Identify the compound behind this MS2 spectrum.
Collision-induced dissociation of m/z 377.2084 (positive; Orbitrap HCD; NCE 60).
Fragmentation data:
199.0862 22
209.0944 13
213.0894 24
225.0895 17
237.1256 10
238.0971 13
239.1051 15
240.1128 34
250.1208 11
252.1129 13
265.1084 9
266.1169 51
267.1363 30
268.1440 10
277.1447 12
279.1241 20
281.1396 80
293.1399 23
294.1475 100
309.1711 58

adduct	[M+H]+
neutral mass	376.2012
precursor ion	C21H25N6O+
formula	C21H24N6O
groups	methoxy, aniline nitrogen, benzene ring, imidazole, pyrazole, pyrimidine
smiles	COc1ccccc1-c1c(C)nn2c(NCCCn3ccnc3)cc(C)nc12
